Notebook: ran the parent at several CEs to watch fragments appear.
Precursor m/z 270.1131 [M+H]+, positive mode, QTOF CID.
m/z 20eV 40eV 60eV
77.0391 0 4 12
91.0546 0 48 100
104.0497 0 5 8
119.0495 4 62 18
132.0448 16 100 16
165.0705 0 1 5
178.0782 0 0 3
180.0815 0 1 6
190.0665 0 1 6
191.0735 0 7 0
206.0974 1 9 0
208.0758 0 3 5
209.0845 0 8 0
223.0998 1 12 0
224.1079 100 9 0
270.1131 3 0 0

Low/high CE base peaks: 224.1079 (C15H14NO+) / 91.0546 (C7H7+).
FORMULA	C16H15NO3
SMILES	Cc1cccc(C(=O)Nc2cccc(CC(=O)O)c2)c1
NAME	2-[3-(3-methylbenzamido)phenyl]acetic acid
